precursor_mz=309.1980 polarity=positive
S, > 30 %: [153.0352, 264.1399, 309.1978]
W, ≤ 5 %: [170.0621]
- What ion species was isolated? [M+H]+
- Which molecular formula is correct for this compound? C17H25FN2O2
- What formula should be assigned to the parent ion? C17H26FN2O2+
- Structural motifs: amide, methoxy, tertiary amine, benzene ring, aryl fluoride
- Proposed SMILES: COc1ccc(C(=O)NCC2(N(C)C)CCCCC2)cc1F
- MS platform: Bruker timsTOF Pro 2
- Energy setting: 20 eV
- Collision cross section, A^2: 176.0
